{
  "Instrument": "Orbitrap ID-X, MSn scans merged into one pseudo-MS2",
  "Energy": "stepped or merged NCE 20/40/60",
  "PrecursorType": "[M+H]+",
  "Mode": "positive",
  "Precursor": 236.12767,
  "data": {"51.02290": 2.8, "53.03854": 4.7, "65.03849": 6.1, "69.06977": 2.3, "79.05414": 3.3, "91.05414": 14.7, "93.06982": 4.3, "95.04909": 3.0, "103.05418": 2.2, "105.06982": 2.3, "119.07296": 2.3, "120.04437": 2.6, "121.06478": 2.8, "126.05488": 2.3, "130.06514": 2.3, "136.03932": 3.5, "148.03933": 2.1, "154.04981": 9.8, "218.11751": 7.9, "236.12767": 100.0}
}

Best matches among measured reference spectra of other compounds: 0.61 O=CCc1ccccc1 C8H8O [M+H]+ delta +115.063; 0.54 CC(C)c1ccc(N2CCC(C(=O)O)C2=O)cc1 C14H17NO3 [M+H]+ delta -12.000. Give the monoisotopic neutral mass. 235.1208. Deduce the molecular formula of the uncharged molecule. C13H17NO3. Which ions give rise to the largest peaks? 218.11751 C13H16NO2+; 154.04981 C7H8NO3+; 53.03854 C4H5+. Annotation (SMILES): CC(C)C1CCc2[nH]c(=O)c(C(=O)O)cc2C1.
